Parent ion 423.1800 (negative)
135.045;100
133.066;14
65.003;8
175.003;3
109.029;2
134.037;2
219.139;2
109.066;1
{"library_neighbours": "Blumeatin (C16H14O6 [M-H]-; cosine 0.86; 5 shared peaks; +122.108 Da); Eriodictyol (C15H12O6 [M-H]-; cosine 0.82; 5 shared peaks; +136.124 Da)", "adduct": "[M-H]-", "candidate_formulas": "C19H37O4PS2 (+0.4 ppm), C25H28O6 (-3.1 ppm), C19H26F2N6OS (+3.7 ppm); 70 CHNOPSFCl formulas within 5 ppm", "formula": "C25H28O6", "class": "Phenylpropanoids and polyketides > Flavonoids > Flavans", "np_class": "Shikimates and Phenylpropanoids; Flavonoids", "groups": "ketone; phenol; benzene ring; prenyl", "smiles": "CC(C)=CCc1c(O)c(CC=C(C)C)c2c(c1O)C(=O)CC(c1cc(O)cc(O)c1)O2", "name": "Monotesone B", "reported_from": "Monotes engleri", "instrument": "Orbitrap ID-X", "collision_energy": "NCE 60%"}
